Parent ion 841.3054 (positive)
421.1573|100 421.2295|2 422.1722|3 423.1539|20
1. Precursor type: [2M+H]+
2. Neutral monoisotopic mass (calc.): 420.1484
3. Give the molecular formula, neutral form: C21H26Cl2N4O
4. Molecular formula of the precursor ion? C42H53Cl4N8O2+
5. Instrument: Bruker timsTOF Pro 2
6. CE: 20 eV
7. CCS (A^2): 283.9
